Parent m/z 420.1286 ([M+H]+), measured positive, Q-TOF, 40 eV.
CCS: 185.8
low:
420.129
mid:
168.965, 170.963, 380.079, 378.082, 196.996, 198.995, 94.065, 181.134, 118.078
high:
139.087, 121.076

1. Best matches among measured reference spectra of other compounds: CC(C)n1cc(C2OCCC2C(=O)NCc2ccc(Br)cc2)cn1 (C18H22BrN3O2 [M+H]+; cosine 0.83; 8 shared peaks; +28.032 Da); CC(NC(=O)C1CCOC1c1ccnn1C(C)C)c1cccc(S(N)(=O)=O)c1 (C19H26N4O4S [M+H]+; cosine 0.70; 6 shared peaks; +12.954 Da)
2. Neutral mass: 419.1208
3. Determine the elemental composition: C20H26BrN3O2
4. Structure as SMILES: CC(Cc1ccc(Br)cc1)NC(=O)C1CCOC1c1cnn(C(C)C)c1
